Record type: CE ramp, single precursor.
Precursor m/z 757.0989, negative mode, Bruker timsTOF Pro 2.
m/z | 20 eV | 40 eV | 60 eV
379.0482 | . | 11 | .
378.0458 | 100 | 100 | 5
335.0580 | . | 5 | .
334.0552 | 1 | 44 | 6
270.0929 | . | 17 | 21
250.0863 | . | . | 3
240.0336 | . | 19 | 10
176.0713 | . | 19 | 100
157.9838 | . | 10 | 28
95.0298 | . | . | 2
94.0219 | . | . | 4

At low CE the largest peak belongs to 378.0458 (C17H13FNO6S-); by high CE, 176.0713 (C10H10NO2-) is largest.
Q: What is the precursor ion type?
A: [2M-H]-
Q: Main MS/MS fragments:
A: 378.0458 C17H13FNO6S-, 334.0552 C16H13FNO4S-, 240.0336 C10H10NO4S-, 176.0713 C10H10NO2-, 157.9838 C6H3FO2S-
Q: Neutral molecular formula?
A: C17H14FNO6S
Q: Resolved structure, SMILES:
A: COC(=O)c1ccc2c(c1)CCN2S(=O)(=O)c1cc(C(=O)O)ccc1F
